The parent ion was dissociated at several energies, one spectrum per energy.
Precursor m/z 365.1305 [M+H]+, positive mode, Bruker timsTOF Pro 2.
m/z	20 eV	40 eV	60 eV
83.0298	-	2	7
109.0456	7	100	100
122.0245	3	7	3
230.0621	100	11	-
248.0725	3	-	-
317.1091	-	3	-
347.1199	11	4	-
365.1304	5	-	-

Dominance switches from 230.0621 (C13H9FNO2+) to 109.0456 (C7H6F+) across the collision energy range.
{"fragments": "347.1199 C21H16FN2O2+; 230.0621 C13H9FNO2+; 109.0456 C7H6F+", "formula": "C21H17FN2O3", "smiles": "O=C(Nc1ccc2c(c1)COC2)c1cccnc1OCc1ccccc1F"}
